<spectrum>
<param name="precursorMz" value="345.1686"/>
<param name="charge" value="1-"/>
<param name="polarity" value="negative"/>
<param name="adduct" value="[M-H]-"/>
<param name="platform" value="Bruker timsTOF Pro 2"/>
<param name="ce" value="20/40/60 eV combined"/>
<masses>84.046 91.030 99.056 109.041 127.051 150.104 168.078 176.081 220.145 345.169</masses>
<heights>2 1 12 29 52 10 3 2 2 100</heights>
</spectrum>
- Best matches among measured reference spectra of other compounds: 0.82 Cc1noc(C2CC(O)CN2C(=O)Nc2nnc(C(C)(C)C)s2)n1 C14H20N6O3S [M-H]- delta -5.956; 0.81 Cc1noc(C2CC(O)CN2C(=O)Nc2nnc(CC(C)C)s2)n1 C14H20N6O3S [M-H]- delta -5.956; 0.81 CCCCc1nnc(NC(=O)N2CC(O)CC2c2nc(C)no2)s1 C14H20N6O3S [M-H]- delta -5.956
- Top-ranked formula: C16H22N6O3
- Please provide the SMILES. Cc1noc(C2CC(O)CN2C(=O)Nc2ccc(C(C)(C)C)nn2)n1
